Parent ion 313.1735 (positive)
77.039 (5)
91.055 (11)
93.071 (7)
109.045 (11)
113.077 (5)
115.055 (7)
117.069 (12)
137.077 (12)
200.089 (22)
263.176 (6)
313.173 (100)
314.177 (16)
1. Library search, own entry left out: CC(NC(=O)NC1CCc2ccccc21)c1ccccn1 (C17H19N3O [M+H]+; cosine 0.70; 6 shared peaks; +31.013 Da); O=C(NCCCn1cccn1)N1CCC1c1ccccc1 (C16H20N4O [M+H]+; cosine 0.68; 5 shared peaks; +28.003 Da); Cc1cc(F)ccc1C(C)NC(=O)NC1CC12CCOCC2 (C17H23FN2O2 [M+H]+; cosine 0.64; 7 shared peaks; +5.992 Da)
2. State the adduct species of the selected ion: [M+H]+
3. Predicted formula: C16H22F2N2O2
4. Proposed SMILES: O=C(NCC1C2COCC12)N1C2CCC1CC1(C2)CC1(F)F
5. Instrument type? Bruker timsTOF Pro 2
6. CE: stepped 20/40/60 eV
